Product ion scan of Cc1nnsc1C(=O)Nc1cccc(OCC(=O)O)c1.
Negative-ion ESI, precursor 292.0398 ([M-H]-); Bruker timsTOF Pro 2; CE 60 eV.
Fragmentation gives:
s [> 30 %]: m/z 70.9973 / 134.0242 [C7H4NO2-]
m [5–30 %]: m/z 91.0189 [C6H3O-] / 92.0268 / 144.0445
w [≤ 5 %]: m/z 69.9893 / 118.0286 [C7H4NO-] / 131.0373 [C8H5NO-] / 147.0323 [C8H5NO2-] / 176.0166
Ion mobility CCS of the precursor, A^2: 165.5
